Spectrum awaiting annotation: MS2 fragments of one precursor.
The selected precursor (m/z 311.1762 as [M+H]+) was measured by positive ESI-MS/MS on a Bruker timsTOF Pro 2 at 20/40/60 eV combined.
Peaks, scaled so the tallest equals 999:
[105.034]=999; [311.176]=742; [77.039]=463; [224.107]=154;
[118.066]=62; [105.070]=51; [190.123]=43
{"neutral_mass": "310.1681", "fragments": "224.107 C15H14NO+, 190.123 C12H16NO+, 118.066 C8H8N+, 105.070 C8H9+, 105.034 C7H5O+, 77.039 C6H5+", "formula": "C19H22N2O2", "smiles": "O=C(NCc1ccccc1CN1CCOCC1)c1ccccc1"}
